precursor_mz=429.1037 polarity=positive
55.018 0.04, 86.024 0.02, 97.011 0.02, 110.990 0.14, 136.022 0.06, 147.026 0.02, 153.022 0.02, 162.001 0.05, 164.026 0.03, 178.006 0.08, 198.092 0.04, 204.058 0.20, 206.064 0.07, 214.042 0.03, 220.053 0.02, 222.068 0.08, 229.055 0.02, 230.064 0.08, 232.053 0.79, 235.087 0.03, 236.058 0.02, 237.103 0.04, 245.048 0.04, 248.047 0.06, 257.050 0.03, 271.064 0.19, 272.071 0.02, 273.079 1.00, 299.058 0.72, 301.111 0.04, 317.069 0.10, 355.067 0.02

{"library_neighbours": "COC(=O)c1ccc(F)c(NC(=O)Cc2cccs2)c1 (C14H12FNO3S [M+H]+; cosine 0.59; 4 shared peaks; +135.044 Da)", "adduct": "[M+H]+", "candidate_formulas": "C22H21ClN2O3S (+0.7 ppm), C14H22ClF5N2O3S (+1.0 ppm), C15H15ClF6N6 (+3.1 ppm), C28H16N2OS (-4.5 ppm); 142 CHNOPSFCl formulas within 5 ppm", "formula": "C22H21ClN2O3S", "fragments": "299.058 C16H12ClN2O2+; 273.079 C15H14ClN2O+; 271.064 C15H12ClN2O+; 232.053 C13H11ClNO+; 204.058 C12H11ClN+", "rdbe": "13", "smiles": "CCOC(=O)C1=C(N)N(c2ccc(Cl)cc2)C2=C(C(=O)CCC2)C1c1cccs1", "instrument": "Orbitrap ID-X", "collision_energy": "60% (normalized)"}
